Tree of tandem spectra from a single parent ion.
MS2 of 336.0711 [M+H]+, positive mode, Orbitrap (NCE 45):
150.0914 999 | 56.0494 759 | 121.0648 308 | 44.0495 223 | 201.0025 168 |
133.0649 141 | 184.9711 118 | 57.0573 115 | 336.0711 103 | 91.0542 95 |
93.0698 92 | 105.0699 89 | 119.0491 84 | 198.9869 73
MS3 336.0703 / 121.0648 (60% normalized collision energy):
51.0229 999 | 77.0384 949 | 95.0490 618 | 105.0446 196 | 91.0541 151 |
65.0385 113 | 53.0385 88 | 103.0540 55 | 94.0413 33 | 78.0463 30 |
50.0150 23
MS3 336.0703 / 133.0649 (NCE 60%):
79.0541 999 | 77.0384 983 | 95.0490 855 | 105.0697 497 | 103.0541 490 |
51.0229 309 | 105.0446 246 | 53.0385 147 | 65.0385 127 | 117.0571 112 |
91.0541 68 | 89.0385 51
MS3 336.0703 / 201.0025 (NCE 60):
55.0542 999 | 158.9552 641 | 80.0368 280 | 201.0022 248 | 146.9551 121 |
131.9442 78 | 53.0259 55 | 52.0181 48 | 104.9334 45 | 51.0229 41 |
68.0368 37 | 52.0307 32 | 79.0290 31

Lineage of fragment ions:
C15H19BrN3O+, minus C7H10BrN3 gives C8H9O+
C15H19BrN3O+, minus C6H10BrN3 gives C9H9O+
C15H19BrN3O+, minus C8H9NO gives C7H10BrN2+
formula: C15H18BrN3O
smiles: Brc1cnn(CC2CN(CCOc3ccccc3)C2)c1
name: 4-bromo-1-{[1-(2-phenoxyethyl)azetidin-3-yl]methyl}-1H-pyrazole
